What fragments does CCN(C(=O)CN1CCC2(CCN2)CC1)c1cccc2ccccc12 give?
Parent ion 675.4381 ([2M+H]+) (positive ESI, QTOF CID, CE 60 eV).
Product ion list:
MODERATE (5-30%)	124.114,309.196
MAJOR (above 30% of base peak)	108.081,110.097,184.114,241.134,255.151,307.181
Ion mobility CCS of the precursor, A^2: 269.9
